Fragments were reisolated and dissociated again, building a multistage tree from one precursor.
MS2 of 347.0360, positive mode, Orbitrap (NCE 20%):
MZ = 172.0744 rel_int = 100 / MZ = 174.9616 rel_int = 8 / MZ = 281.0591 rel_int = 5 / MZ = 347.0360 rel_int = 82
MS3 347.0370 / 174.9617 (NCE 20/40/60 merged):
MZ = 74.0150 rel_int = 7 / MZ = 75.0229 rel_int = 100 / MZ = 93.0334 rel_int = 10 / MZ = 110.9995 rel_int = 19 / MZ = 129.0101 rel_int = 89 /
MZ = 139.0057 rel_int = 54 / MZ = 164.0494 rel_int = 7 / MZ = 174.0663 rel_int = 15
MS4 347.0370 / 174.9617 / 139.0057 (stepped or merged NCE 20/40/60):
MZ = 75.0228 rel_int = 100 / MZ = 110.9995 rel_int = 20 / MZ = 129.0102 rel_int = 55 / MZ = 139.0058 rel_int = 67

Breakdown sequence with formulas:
C15H12ClN4O2S+, minus C9H8N4 gives C6H4ClO2S+
adduct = [M+H]+
formula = C15H11ClN4O2S
smiles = O=S(=O)(Nc1ccc(-c2cncnc2)cn1)c1cccc(Cl)c1
